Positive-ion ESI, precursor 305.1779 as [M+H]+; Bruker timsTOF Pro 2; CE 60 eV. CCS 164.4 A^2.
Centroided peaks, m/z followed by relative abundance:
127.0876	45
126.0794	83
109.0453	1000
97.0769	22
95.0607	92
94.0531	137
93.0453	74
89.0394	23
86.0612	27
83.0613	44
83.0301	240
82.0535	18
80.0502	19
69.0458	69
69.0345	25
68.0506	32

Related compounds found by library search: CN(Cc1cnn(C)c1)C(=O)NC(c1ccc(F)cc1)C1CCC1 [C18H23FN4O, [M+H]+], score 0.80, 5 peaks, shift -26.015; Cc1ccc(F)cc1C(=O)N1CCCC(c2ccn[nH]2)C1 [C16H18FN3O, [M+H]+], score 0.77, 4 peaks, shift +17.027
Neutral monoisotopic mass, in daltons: 304.1699
Candidate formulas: C15H28O4S (-0.7 ppm), C13H22F2N4O2 (-1.5 ppm), C16H21FN4O (+2.2 ppm), C16H24N4S (-5.1 ppm), C11H24N6O2S (+8.1 ppm); 17 CHNOPSFCl formulas within 10 ppm
Neutral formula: C16H21FN4O
Signature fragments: 109.0453 = fluorobenzyl
In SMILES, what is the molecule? CC(CCc1ccccc1F)NC1COCC1n1ccnn1
